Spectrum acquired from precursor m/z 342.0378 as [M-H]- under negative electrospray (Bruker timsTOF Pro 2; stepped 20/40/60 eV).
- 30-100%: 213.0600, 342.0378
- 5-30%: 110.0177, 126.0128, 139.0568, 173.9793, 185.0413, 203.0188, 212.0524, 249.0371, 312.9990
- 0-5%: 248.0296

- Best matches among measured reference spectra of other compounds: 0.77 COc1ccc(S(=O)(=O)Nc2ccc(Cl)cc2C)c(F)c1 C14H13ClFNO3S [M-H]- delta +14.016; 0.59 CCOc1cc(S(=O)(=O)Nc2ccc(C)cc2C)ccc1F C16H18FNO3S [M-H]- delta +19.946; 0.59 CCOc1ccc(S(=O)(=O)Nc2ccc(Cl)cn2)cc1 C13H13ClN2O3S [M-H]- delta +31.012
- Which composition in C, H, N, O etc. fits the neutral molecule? C15H15ClFNO3S
- Fragment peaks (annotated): 312.9990 C13H9ClFNO3S-; 203.0188 C8H8FO3S-; 139.0568 C8H8FO-
- Please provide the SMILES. CCOc1cc(S(=O)(=O)Nc2cccc(Cl)c2C)ccc1F
- Identity: N-(3-chloro-2-methylphenyl)-3-ethoxy-4-fluorobenzene-1-sulfonamide
